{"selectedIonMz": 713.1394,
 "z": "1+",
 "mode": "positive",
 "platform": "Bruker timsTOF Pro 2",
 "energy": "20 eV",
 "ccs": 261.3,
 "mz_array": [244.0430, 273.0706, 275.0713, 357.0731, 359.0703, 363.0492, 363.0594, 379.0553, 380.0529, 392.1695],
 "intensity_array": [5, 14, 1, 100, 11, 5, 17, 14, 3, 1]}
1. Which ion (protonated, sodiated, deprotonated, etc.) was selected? [2M+H]+
2. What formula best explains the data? C18H16N2O2S2
3. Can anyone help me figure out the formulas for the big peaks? 244.0430 C13H10NO2S+
4. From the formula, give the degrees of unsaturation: 12
5. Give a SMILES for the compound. O=C(NCc1cccs1)c1cccc(C(=O)NCc2cccs2)c1
